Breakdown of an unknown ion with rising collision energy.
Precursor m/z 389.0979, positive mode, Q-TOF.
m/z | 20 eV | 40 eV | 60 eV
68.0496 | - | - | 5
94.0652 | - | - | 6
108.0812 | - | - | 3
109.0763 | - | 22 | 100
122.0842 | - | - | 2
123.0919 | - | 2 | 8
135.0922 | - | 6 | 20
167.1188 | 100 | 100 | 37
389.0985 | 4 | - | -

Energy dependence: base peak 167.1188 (C9H15N2O+) at low CE -> 109.0763 (C6H9N2+) at high CE.
- Adduct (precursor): [M+H]+
- Note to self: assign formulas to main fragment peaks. 167.1188 C9H15N2O+; 135.0922 C8H11N2+; 109.0763 C6H9N2+
- What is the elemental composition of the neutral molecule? C18H21BrN4O
- What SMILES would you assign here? COCCn1nc(C)c(CNc2ccnc3cc(Br)ccc23)c1C
